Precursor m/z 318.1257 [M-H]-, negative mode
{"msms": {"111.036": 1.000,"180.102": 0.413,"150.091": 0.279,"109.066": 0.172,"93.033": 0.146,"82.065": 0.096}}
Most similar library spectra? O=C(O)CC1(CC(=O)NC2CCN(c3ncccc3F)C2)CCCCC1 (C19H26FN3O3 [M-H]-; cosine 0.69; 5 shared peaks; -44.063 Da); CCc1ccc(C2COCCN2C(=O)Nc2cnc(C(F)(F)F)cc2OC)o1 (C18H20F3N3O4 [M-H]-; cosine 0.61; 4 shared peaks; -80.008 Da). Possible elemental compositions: C14H20F3N3S (-0.1 ppm), C12H17N9S (+0.7 ppm), C16H18FN3O3 (-0.8 ppm), C10H19FN7O2P (+2.5 ppm); 43 CHNOPSFCl formulas within 10 ppm. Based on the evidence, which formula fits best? C16H18FN3O3. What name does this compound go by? 3-(5-ethylfuran-2-yl)-N-(3-fluoropyridin-4-yl)morpholine-4-carboxamide. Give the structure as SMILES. CCc1ccc(C2COCCN2C(=O)Nc2ccncc2F)o1. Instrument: Bruker timsTOF Pro 2. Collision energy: 40 eV. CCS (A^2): 179.4.
